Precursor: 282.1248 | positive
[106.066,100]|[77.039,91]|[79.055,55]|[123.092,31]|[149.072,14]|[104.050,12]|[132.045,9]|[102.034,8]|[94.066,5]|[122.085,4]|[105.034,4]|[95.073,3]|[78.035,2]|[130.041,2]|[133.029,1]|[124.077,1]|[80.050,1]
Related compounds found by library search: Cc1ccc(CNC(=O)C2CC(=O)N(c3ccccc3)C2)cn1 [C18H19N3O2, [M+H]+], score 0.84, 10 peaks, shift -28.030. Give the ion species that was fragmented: [M+H]+. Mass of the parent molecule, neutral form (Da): 281.1164. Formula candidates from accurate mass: C15H20ClNO2 (-2.6 ppm), C16H15N3O2 (+3.9 ppm), C8H16F5N3O2 (+4.5 ppm); 22 CHNOPSFCl formulas within 10 ppm. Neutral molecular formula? C16H15N3O2. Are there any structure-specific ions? 77.039 = phenyl. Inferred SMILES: Cc1cc(C)nc(NC(=O)Cc2noc3ccccc23)c1. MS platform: Bruker timsTOF Pro 2. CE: 60 eV. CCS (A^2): 165.5.
